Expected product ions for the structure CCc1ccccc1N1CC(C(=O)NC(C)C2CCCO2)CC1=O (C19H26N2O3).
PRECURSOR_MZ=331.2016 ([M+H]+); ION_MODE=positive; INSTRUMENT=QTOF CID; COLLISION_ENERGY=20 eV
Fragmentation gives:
s 30-100% | 134.097 [C9H12N+] 198.113 [C10H16NO3+] 331.202 [C19H27N2O3+]
m 5-30% | 99.081 [C6H11O+]
w 0-5% | 116.108 [C6H14NO+] 119.073 [C8H9N+] 233.129 [C13H17N2O2+]
CCS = 182.8
